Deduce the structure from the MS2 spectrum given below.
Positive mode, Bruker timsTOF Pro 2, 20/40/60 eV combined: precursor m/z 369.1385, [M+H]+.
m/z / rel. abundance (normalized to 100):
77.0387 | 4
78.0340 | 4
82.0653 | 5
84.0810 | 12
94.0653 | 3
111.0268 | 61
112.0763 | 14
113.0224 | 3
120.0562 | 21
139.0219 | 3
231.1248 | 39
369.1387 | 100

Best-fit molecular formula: C19H20N4O2S. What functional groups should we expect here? amide; pyridine; piperidine; thiophene. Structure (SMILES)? Cc1sccc1CC(=O)N1CCC(c2nc(-c3ccccn3)no2)CC1.
